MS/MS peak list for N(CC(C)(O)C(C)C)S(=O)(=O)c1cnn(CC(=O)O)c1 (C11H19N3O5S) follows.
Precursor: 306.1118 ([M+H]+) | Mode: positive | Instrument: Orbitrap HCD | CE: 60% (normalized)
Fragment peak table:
Dominant [> 30 %]: m/z 58.029, 81.044, 86.023, 130.991, 145.006, 188.996
Intermediate [5–30 %]: m/z 42.034, 52.018, 52.031, 53.038, 54.034, 55.054, 69.070, 76.039, 79.021, 80.037, 87.080, 97.039, 126.042, 160.017
